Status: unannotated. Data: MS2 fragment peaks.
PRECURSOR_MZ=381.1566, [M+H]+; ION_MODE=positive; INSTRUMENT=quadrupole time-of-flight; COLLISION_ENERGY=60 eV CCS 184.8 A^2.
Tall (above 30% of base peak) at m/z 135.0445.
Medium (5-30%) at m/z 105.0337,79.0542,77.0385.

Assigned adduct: [M+H]+. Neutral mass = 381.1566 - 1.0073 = 380.1493 Da.
Of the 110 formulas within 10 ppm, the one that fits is C20H20N4O4 (+2.3 ppm, RDBE 13).
Product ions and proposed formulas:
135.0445 C8H7O2+, loss of C12H14N4O2; methylenedioxybenzyl or methoxybenzoyl
105.0337 C7H5O+, loss of C13H16N4O3
79.0542 C6H7+, loss of C14H14N4O4
77.0385 C6H5+, loss of C14H16N4O4; phenyl
Give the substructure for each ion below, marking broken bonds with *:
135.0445 *Cc1ccc2c(c1)OCO2
Identified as CCN(Cc1ccc2c(c1)OCO2)C(=O)CCc1nc(-c2ccccn2)no1 (molecular formula C20H20N4O4).
